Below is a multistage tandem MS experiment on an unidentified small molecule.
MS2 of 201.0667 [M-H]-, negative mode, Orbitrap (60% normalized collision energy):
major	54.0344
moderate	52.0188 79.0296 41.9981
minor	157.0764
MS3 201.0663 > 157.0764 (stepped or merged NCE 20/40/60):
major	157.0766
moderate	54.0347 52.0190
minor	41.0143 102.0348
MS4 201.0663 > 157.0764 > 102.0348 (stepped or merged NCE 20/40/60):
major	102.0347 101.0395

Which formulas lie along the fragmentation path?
C11H9N2O2- -(CO2)-> C10H9N2- -(C3H5N)-> C7H4N-
Formula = C11H10N2O2
Smiles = Cc1c(-c2ccccc2)n[nH]c1C(=O)O
